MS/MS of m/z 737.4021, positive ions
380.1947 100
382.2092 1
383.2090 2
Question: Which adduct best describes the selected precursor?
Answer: [2M+Na]+
Question: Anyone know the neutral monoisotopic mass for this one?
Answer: 357.2052
Question: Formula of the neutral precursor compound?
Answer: C20H27N3O3
Question: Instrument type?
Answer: Bruker timsTOF Pro 2
Question: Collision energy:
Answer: 40 eV
Question: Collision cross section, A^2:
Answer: 274.0
